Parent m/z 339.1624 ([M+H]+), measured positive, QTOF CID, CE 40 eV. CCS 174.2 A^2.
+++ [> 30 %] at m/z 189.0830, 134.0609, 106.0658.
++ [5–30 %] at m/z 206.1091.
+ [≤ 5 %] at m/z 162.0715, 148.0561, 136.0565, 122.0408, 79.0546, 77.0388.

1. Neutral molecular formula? C19H19FN4O
2. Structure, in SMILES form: Cc1ccc(CC(=O)NCCc2ccn(-c3ccc(F)cc3)n2)cn1
3. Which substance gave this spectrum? N-{2-[1-(4-fluorophenyl)-1H-pyrazol-3-yl]ethyl}-2-(6-methylpyridin-3-yl)acetamide
